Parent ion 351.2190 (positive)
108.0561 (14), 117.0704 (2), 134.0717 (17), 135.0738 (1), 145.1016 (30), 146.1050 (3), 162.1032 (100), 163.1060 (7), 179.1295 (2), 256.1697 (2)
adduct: [M+H]+
neutral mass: 350.2107
candidate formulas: C18H27FN4O2 (-0.2 ppm), C19H31N2O2P (-1.7 ppm), C21H26N4O (+3.0 ppm), C18H30N4OS (-6.6 ppm), C14H23FN10 (+7.4 ppm); 27 CHNOPSFCl formulas within 10 ppm
formula: C21H26N4O
fragments: 162.1032 C9H12N3+; 145.1016 C11H13+; 134.0717 C7H8N3+; 108.0561 C5H6N3+
smiles: O=C(Cc1ccc2c(c1)CCCC2)NC1CCCN(c2ncccn2)C1
instrument: Bruker timsTOF Pro 2
collision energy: 40 eV
ccs: 182.6
